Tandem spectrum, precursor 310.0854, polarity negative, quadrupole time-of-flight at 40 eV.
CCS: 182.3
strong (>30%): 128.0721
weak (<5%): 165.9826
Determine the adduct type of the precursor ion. [M-H]-
Formulas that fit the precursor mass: C14H18FN3S2 (+0.2 ppm), C15H18ClNO4 (+0.8 ppm), C11H19FNO6P (-2.3 ppm), C10H19Cl2N5O2 (+3.5 ppm), C18H14FNO3 (-9.9 ppm); 50 CHNOPSFCl formulas within 10 ppm
Elemental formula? C15H18ClNO4
Fragment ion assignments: 128.0721 C6H10NO2-
Groups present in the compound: carboxylic acid; amide; methoxy; benzene ring; piperidine; aryl chloride
Annotated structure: Clc1ccc(OC)c(CC(=O)N2CCCCC2C(=O)O)c1
Give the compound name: (2R)-1-[2-(5-chloro-2-methoxyphenyl)acetyl]piperidine-2-carboxylic acid
